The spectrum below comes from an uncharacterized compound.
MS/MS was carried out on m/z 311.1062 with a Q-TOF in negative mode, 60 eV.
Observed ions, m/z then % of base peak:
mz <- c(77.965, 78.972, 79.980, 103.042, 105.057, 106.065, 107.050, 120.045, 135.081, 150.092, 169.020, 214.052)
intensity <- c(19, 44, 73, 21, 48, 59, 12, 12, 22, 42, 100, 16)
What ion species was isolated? [M-H]-
Neutral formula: C14H20N2O4S
Write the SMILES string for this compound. CCOCc1cccc(S(=O)(=O)NC2CC(=O)N(C)C2)c1
